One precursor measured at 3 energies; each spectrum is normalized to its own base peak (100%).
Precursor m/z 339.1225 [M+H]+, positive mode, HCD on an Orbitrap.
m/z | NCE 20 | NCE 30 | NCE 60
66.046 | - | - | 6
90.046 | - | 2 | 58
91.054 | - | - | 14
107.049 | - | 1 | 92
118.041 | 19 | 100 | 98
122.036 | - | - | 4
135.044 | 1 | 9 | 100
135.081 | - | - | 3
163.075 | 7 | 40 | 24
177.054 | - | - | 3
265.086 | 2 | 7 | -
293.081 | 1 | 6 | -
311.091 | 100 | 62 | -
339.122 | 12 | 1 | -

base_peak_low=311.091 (C18H15O5+); base_peak_high=135.044 (C8H7O2+)
Q: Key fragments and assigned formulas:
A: 311.091 C18H15O5+; 163.075 C10H11O2+; 135.044 C8H7O2+; 118.041 C8H6O+; 107.049 C7H7O+; 91.054 C7H7+; 90.046 C7H6+
Q: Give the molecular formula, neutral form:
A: C20H18O5
Q: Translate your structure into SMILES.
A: CCOC(=O)c1ccc(COc2ccc3c(C)cc(=O)oc3c2)cc1
